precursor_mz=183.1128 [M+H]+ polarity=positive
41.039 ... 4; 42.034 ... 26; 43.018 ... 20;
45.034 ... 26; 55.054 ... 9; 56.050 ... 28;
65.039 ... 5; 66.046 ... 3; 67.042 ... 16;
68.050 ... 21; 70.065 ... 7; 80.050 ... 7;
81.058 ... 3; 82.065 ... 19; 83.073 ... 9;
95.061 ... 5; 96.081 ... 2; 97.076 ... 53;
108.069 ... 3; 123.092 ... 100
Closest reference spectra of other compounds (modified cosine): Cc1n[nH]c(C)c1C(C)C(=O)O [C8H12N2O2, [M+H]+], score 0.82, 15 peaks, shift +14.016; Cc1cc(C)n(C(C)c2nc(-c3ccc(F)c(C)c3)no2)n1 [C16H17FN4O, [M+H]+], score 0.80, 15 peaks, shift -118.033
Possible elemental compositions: C9H14N2O2 (0.0 ppm), C4H15ClN6 (+4.7 ppm)
Formula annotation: C9H14N2O2
Fragment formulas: 123.092 C7H11N2+, 97.076 C5H9N2+, 45.034 C2H5O+
SMILES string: c1(C)n[nH]c(C)c1C(C)CC(=O)O
Instrument: Orbitrap ID-X
Energy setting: NCE 60%
